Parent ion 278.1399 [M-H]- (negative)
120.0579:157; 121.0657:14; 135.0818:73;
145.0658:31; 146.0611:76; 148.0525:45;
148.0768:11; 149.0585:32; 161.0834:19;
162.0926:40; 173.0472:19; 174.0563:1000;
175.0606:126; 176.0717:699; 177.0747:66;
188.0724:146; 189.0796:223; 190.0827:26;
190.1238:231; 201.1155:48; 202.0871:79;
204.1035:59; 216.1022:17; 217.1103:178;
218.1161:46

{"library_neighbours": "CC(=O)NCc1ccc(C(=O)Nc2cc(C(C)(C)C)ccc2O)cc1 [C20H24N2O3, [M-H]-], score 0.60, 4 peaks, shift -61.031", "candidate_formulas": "C15H21NO4 (+0.4 ppm), C13H23F2NOS (+1.2 ppm), C13H20F3NO2 (+9.2 ppm); 13 CHNOPSFCl formulas within 10 ppm", "formula": "C15H21NO4", "fragments": "217.1103 C13H15NO2-, 202.0871 C12H12NO2-, 190.1238 C12H16NO-, 189.0796 C11H11NO2-, 188.0724 C11H10NO2-, 176.0717 C10H10NO2-, 174.0563 C10H8NO2-, 120.0579 C8H8O-", "smiles": "CCCN(CC(=O)O)C(=O)c1cc(C)c(OC)c(C)c1", "instrument": "Bruker timsTOF Pro 2", "collision_energy": "40 eV", "ccs": "174.2"}
